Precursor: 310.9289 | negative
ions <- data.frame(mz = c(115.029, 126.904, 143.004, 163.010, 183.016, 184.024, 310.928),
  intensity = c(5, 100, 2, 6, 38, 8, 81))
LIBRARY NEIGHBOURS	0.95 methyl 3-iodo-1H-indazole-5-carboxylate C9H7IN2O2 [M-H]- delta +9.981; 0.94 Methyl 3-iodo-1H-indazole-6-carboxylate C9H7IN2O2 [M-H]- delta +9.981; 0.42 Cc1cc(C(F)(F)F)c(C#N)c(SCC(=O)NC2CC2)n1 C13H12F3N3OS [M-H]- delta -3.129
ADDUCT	[M-H]-
NEUTRAL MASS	311.9371
FORMULA	C8H4F3IN2
SMILES	c12cc(C(F)(F)F)ccc1c(I)[nH]n2
INSTRUMENT	Orbitrap ID-X
COLLISION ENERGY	stepped or merged NCE 20/45/60
